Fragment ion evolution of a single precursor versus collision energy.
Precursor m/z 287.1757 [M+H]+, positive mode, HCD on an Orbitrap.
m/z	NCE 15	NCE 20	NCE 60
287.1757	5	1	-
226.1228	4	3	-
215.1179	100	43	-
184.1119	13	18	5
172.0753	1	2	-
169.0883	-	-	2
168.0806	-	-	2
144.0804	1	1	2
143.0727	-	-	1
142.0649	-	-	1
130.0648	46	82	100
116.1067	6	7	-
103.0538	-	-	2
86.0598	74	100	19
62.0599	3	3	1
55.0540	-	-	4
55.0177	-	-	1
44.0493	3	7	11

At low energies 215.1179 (C13H15N2O+) dominates the spectrum; 130.0648 (C9H8N+) does so at high energies.
Determine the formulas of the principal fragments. 215.1179 C13H15N2O+; 130.0648 C9H8N+; 86.0598 C4H8NO+; 44.0493 C2H6N+. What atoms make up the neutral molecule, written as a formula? C17H22N2O2. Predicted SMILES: c1cccc2[nH]cc(CCC(=O)NCCOCC(=C)C)c12.
